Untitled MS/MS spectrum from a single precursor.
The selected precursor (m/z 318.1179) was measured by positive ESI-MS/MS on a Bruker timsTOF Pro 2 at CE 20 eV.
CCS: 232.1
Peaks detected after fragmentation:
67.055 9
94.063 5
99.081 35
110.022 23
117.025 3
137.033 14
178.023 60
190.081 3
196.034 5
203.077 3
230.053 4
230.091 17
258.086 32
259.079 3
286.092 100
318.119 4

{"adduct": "[M+H]+", "formula": "C12H14F3N5O2", "rdbe": "7", "smiles": "COC1(c2noc(-c3nnn(C)c3C(F)(F)F)n2)CCCC1"}
